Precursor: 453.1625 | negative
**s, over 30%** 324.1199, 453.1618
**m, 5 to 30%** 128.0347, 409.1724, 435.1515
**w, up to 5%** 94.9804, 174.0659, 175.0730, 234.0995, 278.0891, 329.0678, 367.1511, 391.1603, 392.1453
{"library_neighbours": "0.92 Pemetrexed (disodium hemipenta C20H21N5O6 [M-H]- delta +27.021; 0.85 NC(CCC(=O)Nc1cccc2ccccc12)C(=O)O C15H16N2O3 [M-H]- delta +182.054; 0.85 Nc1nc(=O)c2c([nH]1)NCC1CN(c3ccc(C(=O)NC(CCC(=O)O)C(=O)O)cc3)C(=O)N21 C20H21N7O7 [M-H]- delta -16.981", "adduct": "[M-H]-", "candidate_formulas": "C11H27ClF3N10O2P (+0.2 ppm), C27H28ClFO3 (-2.9 ppm), C20H22N8O5 (-3.4 ppm), C22H25F3N2O5 (-3.9 ppm), C28H26ClF3 (+5.0 ppm); 129 CHNOPSFCl formulas within 5 ppm", "formula": "C20H22N8O5", "precursor_ion": "C20H21N8O5-", "name": "methotrexate", "smiles": "CN(Cc1cnc2nc(N)nc(N)c2n1)c1ccc(C(=O)NC(CCC(=O)O)C(=O)O)cc1", "instrument": "Orbitrap ID-X", "collision_energy": "NCE 20"}
